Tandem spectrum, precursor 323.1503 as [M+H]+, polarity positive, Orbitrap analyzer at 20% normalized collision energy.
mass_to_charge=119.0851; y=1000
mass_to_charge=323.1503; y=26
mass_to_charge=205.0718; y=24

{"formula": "C18H18N4O2", "precursor_ion": "C18H19N4O2+", "smiles": "CCc1ccc(CNC(=O)Cc2nnc(-c3ccccn3)o2)cc1", "name": "N-[(4-ETHYLPHENYL)METHYL]-2-[5-(PYRIDIN-2-YL)-1,3,4-OXADIAZOL-2-YL]ACETAMIDE"}
